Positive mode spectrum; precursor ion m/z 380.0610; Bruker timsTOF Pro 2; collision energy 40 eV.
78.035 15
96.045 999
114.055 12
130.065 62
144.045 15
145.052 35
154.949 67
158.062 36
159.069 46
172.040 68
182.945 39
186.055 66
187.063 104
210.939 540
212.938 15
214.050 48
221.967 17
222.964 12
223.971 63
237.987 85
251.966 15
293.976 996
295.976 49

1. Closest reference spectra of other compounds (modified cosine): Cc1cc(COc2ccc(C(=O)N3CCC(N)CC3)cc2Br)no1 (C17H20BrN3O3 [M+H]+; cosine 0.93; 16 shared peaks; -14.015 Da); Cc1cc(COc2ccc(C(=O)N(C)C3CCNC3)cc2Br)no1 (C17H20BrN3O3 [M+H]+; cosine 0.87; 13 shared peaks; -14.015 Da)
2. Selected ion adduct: [M+H]+
3. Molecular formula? C16H18BrN3O3
4. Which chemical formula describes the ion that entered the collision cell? C16H19BrN3O3+
5. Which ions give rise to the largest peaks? 293.976 C12H9BrNO3+; 210.939 C8H4BrO2+; 96.045 C5H6NO+
6. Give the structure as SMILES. Cc1cc(COc2ccc(C(=O)N3CCC(N)C3)cc2Br)no1
